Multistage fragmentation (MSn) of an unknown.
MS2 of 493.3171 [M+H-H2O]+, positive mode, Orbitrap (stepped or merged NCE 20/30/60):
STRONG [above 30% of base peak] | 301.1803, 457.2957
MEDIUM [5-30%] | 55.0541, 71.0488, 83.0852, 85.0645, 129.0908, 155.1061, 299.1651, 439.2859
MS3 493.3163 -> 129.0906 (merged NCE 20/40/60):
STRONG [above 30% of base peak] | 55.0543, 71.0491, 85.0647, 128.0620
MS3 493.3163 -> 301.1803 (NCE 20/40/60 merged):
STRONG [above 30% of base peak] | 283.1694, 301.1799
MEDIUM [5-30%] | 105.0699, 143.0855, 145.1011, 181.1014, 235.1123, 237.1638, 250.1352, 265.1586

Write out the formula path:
C28H45O7+ -(C21H32O5)-> C7H13O2+
C28H45O7+ -(C9H20O4)-> C19H25O3+
formula: C28H46O8
np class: Terpenoids > Steroids > Ecdysteroids
smiles: CC(CC(O)C(C)(O)C1CCC2(O)C3=CC(=O)C4CC(O)C(O)CC4(C)C3CCC12C)C(C)(O)CO
reported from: Chenopodium quinoa
